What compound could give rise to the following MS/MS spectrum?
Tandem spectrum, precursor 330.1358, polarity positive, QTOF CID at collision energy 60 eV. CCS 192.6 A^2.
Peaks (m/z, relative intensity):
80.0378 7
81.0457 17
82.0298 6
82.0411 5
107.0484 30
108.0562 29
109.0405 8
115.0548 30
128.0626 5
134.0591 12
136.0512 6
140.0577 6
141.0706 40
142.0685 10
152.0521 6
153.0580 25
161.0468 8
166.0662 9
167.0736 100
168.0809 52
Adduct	[M+H]+
Formula	C19H15N5O
Smiles	Cc1cccc(-c2cncc(C(=O)Nc3ccc4nncn4c3)c2)c1
Name	5-(3-methylphenyl)-N-{[1,2,4]triazolo[4,3-a]pyridin-6-yl}pyridine-3-carboxamide
